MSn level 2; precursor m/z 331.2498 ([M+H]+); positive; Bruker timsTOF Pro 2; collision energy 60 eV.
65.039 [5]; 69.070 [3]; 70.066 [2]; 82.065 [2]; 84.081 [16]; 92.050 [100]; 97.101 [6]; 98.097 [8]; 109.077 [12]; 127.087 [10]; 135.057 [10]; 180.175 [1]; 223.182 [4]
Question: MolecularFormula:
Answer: C19H30N4O
Question: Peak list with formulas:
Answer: 135.057 C7H7N2O+, 127.087 C6H11N2O+, 109.077 C6H9N2+, 98.097 C6H12N+, 97.101 C7H13+, 92.050 C6H6N+, 84.081 C5H10N+, 65.039 C5H5+
Question: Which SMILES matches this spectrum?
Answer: O=C(NCc1ccccn1)NC1CCN(CC2CCCCC2)CC1
